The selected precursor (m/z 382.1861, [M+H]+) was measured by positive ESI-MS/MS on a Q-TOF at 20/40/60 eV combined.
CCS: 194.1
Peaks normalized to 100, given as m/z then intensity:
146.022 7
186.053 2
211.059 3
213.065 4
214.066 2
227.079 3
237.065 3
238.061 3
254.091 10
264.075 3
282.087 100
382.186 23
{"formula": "C18H22F3N5O", "rdbe": "9", "groups": "amide; primary amine; pyridine; pyrrolidine; pyrazole; trifluoromethyl", "smiles": "CC(C)c1c(C(=O)N2CCC(CN)C2)cnn1-c1ccc(C(F)(F)F)cn1"}
